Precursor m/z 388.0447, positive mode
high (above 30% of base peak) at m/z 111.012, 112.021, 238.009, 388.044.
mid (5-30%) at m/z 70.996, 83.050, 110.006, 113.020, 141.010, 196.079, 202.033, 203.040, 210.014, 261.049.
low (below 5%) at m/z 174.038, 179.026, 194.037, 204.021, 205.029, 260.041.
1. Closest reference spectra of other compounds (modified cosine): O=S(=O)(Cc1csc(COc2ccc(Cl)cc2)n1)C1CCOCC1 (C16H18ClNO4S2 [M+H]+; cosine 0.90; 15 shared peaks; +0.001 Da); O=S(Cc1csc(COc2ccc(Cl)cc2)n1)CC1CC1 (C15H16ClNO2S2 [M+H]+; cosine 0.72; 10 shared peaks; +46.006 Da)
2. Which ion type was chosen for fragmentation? [M+H]+
3. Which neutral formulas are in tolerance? C17H5F4N5O2 (-1.3 ppm), C11H19Cl2F3NO4P (-1.7 ppm), C16H18ClNO4S2 (+2.2 ppm); 185 CHNOPSFCl formulas within 10 ppm
4. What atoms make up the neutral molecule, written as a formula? C16H18ClNO4S2
5. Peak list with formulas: 238.009 C11H9ClNOS+; 210.014 C10H9ClNS+; 202.033 C11H8NOS+; 141.010 C7H6ClO+; 112.021 C5H6NS+; 110.006 C5H4NS+; 83.050 C5H7O+; 70.996 C3H3S+
6. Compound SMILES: O=S(=O)(Cc1csc(COc2ccc(Cl)cc2)n1)CC1CCOC1
7. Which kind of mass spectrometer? Bruker timsTOF Pro 2
8. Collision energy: stepped 20/40/60 eV
9. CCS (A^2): 187.2
